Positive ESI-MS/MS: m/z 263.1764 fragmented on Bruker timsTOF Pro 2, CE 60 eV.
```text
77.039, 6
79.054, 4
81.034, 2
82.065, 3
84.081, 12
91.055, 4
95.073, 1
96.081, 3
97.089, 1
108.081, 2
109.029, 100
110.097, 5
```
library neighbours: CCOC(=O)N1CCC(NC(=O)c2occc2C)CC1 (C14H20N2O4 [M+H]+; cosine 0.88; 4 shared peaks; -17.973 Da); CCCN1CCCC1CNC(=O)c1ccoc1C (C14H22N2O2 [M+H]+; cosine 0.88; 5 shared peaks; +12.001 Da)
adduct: [M+H]+
neutral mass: 262.1681
candidate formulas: C12H23FN2O3 (-0.6 ppm), C8H22N8S (+1.2 ppm), C14H27ClO2 (-3.2 ppm), C15H22N2O2 (+3.8 ppm), C8H19FN8O (+9.7 ppm); 8 CHNOPSFCl formulas within 10 ppm
formula: C15H22N2O2
smiles: Cc1ccoc1C(=O)N1CCCC1C1CCCN1C
